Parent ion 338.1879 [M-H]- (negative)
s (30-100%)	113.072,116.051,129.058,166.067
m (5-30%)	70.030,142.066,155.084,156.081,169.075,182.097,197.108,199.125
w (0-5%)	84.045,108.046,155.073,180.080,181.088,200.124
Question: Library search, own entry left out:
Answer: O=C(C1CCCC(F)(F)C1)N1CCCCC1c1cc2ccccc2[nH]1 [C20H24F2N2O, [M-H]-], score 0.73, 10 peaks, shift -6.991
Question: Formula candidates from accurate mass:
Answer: C11H27FN7O2P (+1.1 ppm), C15H28F3N3S (-1.3 ppm), C20H25N3O2 (+1.5 ppm), C17H26FN3O3 (-1.9 ppm), C10H23F2N9O2 (+2.7 ppm); 30 CHNOPSFCl formulas within 10 ppm
Question: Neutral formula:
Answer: C20H25N3O2
Question: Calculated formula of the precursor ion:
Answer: C20H24N3O2-
Question: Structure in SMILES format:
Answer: CC(=O)N1CCC(C(=O)N2CCCCC2c2cc3ccccc3[nH]2)C1
Question: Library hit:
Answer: 1-{3-[2-(1H-indol-2-yl)piperidine-1-carbonyl]pyrrolidin-1-yl}ethan-1-one
Question: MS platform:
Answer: Bruker timsTOF Pro 2
Question: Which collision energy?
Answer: 60 eV
Question: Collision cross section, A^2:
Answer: 190.1
